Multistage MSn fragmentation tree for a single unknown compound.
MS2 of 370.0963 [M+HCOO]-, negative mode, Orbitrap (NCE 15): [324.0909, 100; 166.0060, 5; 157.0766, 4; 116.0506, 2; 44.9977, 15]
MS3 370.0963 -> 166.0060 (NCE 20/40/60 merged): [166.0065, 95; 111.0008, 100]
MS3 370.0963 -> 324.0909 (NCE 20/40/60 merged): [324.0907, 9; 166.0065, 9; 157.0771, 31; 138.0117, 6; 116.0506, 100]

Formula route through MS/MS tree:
C19H17ClN3O3- -(C11H12N2O2)-> C8H5ClNO-
C19H17ClN3O3- -(CH2O2)-> C18H15ClN3O-
Q: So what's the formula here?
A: C18H16ClN3O
Q: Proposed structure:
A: Cc1cc(C(=O)NCc2ccc(Cl)cc2)n(-c2ccccc2)n1
Q: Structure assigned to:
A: N-[(4-CHLOROPHENYL)METHYL]-3-METHYL-1-PHENYL-1H-PYRAZOLE-5-CARBOXAMIDE
